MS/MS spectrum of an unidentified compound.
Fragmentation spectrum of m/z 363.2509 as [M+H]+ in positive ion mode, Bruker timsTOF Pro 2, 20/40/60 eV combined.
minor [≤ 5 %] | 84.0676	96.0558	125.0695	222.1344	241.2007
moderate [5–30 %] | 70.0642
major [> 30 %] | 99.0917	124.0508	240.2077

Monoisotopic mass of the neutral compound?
362.2430
Precursor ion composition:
C18H31N6O2+
Peak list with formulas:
240.2077 C13H26N3O+, 222.1344 C10H16N5O+, 124.0508 C5H6N3O+, 99.0917 C5H11N2+, 70.0642 C4H8N+
Propose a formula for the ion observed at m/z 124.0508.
C5H6N3O+
Going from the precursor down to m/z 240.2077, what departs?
C5H5N3O
Formula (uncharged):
C18H30N6O2
Total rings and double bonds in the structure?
7
Groups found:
amide, tertiary amine, urea, piperidine, piperazine, pyrazole
Best-matching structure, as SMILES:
N1(CC(=O)N2CC(C)CC(C)C2)CCN(C(=O)Nc2ccnn2C)CC1
